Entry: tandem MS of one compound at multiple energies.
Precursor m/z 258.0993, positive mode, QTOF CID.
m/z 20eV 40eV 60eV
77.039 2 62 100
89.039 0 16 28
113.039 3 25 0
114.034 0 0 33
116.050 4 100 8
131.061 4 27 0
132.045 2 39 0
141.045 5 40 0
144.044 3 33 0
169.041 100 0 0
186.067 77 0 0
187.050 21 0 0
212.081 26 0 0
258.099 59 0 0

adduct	[M+H]+
fragments	77.039 C6H5+
formula	C12H11N5O2
smiles	O=c1c2cnn(-c3ccccc3)c2nnn1CCO
